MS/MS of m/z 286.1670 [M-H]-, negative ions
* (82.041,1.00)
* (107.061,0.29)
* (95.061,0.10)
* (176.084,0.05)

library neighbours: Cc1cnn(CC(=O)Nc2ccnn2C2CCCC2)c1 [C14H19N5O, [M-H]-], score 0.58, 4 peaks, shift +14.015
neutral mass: 287.1746
candidate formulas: C15H21N5O (-1.2 ppm), C7H23ClFN9 (-2.2 ppm), C10H21F4N5 (+3.4 ppm), C14H25NO5 (+3.5 ppm), C13H26N3O2P (-6.9 ppm); 10 CHNOPSFCl formulas within 10 ppm
formula: C15H21N5O
fragments: 107.061 C6H7N2-, 95.061 C5H7N2-, 82.041 C3H4N3-
smiles: Cc1cc(C)n(CC(=O)Nc2ccnn2C2CCCC2)n1
instrument: Bruker timsTOF Pro 2
collision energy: 60 eV
ccs: 171.8
